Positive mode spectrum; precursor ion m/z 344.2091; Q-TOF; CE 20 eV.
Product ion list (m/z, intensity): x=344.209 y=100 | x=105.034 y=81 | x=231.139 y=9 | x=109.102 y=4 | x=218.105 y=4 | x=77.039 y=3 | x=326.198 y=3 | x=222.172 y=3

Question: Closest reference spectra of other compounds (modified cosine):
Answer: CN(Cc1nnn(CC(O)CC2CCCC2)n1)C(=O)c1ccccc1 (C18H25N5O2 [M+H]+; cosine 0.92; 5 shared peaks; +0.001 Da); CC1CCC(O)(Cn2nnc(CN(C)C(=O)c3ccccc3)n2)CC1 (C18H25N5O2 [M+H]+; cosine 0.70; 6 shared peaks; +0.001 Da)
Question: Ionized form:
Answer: [M+H]+
Question: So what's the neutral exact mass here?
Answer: 343.2008
Question: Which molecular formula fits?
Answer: C18H25N5O2
Question: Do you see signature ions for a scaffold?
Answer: 105.034 = benzoyl; 77.039 = phenyl
Question: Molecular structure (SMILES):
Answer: CN(Cc1nnn(CC(O)C2CCCCC2)n1)C(=O)c1ccccc1
